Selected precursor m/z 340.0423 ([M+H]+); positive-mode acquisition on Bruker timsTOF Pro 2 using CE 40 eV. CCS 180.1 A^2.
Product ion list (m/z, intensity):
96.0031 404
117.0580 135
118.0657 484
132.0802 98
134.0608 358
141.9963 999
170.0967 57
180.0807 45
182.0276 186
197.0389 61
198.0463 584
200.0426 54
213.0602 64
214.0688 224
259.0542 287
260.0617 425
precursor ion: C13H14N3O4S2+
formula: C13H13N3O4S2
rdbe: 9
groups: aniline nitrogen, nitro, sulfonamide, benzene ring, thiophene
smiles: NS(=O)(=O)c1ccc2c(c1)CCN2Cc1csc([N+](=O)[O-])c1
name: 1-[(5-nitrothiophen-3-yl)methyl]-2,3-dihydro-1H-indole-5-sulfonamide
